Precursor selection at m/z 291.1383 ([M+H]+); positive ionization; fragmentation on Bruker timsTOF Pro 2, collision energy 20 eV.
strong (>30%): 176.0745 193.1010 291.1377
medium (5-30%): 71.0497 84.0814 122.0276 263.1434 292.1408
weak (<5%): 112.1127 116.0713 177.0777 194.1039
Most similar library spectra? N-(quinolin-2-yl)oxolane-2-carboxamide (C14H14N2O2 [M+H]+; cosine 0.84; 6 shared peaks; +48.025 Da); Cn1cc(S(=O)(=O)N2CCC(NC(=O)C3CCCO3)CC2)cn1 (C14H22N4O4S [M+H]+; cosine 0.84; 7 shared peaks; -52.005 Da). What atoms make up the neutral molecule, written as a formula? C12H22N2O4S. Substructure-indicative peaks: 84.0814 = tetrahydropyridinium (piperidine type). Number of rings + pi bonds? 3. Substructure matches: amide, sulfonamide, piperidine. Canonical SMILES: CCS(=O)(=O)N1CCC(NC(=O)C2CCCO2)CC1.
